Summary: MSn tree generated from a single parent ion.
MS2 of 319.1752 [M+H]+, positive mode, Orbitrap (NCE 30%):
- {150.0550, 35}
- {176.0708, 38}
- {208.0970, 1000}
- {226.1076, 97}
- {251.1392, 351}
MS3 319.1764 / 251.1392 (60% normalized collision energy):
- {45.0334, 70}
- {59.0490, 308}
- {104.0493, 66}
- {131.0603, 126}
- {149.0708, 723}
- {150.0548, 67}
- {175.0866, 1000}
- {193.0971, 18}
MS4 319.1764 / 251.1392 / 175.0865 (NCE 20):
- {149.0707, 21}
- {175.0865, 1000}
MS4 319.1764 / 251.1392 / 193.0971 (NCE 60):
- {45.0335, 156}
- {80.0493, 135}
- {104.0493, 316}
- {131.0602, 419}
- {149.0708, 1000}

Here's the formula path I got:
C16H23N4O3+, minus C3H4N2 gives C13H19N2O3+, minus C3H8O2 gives C10H11N2O+
C16H23N4O3+, minus C3H4N2 gives C13H19N2O3+, minus C3H6O gives C10H13N2O2+
- What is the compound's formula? C16H22N4O3
- What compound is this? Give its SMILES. COCCn1c(C)cc(C)c(C(=O)NCCn2cccn2)c1=O
- Library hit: 1-(2-methoxyethyl)-4,6-dimethyl-2-oxo-N-[2-(1H-pyrazol-1-yl)ethyl]-1,2-dihydro-3-pyridinecarboxamide
